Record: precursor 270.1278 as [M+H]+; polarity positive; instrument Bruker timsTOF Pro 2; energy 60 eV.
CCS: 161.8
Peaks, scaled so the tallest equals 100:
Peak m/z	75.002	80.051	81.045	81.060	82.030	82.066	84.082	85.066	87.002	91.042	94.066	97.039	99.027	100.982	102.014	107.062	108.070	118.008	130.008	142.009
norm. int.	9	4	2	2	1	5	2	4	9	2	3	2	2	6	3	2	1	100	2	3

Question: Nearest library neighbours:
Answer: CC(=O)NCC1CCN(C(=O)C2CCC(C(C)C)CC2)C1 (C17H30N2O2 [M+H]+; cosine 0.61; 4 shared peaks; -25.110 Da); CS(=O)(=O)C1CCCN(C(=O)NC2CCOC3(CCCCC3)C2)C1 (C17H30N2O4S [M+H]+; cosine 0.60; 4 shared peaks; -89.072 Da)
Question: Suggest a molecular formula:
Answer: C12H19N3O2S
Question: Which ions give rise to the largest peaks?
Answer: 142.009 C4H4N3OS+, 118.008 C2H4N3OS+, 102.014 C2H4N3S+, 100.982 C2HN2OS+, 85.066 C5H9O+
Question: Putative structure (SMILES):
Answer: O=c1[nH]nc(SC2CCCC2)n1CC1CCCO1
